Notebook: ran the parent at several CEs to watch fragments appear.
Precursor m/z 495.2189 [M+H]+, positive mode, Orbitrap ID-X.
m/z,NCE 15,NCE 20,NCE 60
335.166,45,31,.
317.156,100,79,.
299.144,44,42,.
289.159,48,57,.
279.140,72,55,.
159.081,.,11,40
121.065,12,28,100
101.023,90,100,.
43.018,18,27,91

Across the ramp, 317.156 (C16H23F2O4+) is the base peak at the low end and 121.065 (C8H9O+) at the high end.
Molecular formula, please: C26H32F2O7. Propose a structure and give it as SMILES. CC(=O)OCC(=O)C1(OC(C)=O)C(C)CC2C3CC(F)C4=CC(=O)C=CC4(C)C3(F)C(O)CC21C. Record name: Diflorasone diacetate.
